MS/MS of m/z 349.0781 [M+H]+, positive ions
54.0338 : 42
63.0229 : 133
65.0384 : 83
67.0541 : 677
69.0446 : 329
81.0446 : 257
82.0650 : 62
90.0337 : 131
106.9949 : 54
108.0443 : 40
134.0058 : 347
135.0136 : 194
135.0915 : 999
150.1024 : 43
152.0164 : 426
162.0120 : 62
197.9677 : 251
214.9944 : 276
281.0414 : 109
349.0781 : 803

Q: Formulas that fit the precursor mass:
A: C12H20ClF2O5P (+0.9 ppm), C15H16N4O2S2 (-1.9 ppm), C15H11ClF2N6 (+1.9 ppm), C15H22ClO3PS (-2.2 ppm); 58 CHNOPSFCl formulas within 5 ppm
Q: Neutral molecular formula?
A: C15H16N4O2S2
Q: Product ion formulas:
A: 135.0915 C8H11N2+, 134.0058 C7H4NS+, 67.0541 C5H7+
Q: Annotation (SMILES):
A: O=S(=O)(NC1CC(Cn2cccn2)C1)c1cnc2ccsc2c1
Q: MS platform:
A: Orbitrap ID-X, MSn scans merged into one pseudo-MS2
Q: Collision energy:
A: stepped or merged NCE 20/30/40/60
